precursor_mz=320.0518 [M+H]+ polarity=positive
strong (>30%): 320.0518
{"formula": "C14H13N3O2S2", "groups": "sulfonamide, benzene ring, thiazole", "smiles": "O=S1(=O)N=C(Nc2nc3c(s2)CCCC3)c2ccccc21", "instrument": "Orbitrap ID-X", "collision_energy": "NCE 20"}
